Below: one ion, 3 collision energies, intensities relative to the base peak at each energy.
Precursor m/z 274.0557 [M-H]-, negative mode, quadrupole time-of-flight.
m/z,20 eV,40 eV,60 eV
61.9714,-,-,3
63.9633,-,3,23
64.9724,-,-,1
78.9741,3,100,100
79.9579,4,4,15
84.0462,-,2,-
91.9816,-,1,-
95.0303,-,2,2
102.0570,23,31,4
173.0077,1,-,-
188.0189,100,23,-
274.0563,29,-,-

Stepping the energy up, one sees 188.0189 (C7H7FNO2S-) lose its lead to 78.9741 (HNO2S-).
Fragments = 188.0189 C7H7FNO2S-, 102.0570 C4H8NO2-, 79.9579 O3S-, 78.9741 HNO2S-, 63.9633 O2S-
Formula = C11H14FNO4S
Smiles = O=C(O)CCCNS(=O)(=O)Cc1ccc(F)cc1
